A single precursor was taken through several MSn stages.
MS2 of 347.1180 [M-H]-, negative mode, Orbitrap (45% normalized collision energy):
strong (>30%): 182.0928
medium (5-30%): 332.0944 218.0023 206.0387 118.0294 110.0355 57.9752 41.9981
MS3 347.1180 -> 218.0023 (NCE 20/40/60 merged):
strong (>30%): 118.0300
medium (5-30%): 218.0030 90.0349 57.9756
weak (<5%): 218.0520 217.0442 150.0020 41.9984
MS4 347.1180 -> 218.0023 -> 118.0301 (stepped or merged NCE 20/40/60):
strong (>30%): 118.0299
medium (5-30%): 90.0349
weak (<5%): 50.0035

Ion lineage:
C16H19N4O3S- -(C7H15NO)-> C9H4N3O2S-
Question: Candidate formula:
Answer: C16H20N4O3S
Question: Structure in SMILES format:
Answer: COc1ccc(-c2nnc(NC(=O)N3CC(O)C(C)(C)C3)s2)cc1
